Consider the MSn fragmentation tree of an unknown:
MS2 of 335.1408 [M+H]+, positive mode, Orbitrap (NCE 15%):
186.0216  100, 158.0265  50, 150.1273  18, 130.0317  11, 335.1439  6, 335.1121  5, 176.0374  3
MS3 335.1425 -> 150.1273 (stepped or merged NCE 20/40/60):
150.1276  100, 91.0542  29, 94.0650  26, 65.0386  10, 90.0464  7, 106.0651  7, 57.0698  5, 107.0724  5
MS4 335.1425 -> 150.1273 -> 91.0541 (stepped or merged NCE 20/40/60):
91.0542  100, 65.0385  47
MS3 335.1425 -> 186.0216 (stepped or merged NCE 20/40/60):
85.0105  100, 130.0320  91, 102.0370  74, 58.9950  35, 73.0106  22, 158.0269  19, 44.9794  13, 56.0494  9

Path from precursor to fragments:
C17H23N2O3S+ -(C7H7NO3S)-> C10H16N+ -(C3H9N)-> C7H7+
C17H23N2O3S+ -(C10H15N)-> C7H8NO3S+
Which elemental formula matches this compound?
C17H22N2O3S
Top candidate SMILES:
CCCCc1ccc(NC(=O)CN2C(=O)CSC(C)C2=O)cc1
